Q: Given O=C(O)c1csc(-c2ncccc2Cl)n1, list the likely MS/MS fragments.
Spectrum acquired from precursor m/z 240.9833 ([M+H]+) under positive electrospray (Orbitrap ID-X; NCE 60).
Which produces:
large [over 30%]: 56.9794 130.0056 194.9782 [C8H4ClN2S+]
medium [5 to 30%]: 111.9950 [C5H3ClN+] 132.9983 155.9671 159.0015 [C8H3N2S+] 160.0093 [C8H4N2S+] 167.9673
small [up to 5%]: 84.9743 139.0059 151.0059 163.0060 169.0167 185.9779 240.9840 [C9H6ClN2O2S+]
